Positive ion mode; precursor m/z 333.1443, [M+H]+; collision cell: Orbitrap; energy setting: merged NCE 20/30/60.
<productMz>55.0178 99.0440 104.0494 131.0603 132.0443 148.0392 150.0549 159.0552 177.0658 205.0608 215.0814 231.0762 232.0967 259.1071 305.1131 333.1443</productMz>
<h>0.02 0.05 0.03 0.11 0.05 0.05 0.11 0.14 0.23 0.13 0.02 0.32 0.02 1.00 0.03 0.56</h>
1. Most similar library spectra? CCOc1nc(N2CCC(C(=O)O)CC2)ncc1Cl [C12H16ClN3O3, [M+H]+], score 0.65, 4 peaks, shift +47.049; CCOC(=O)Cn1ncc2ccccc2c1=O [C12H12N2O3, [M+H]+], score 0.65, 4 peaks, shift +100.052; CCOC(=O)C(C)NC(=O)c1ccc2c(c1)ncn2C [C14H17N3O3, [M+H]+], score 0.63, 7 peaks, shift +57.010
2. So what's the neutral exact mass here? 332.1372
3. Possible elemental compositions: C15H22F2N2O2S (+0.1 ppm), C17H20N2O5 (-0.6 ppm), C16H26FO2PS (-1.5 ppm), C13H24F3O4P (+1.8 ppm), C10H17FN8O4 (+4.0 ppm); 29 CHNOPSFCl formulas within 5 ppm
4. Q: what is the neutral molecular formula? C17H20N2O5
5. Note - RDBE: 9
6. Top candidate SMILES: CCOC(=O)C(CC)c1cc2n(c(=O)c1C#N)CCC21OCCO1
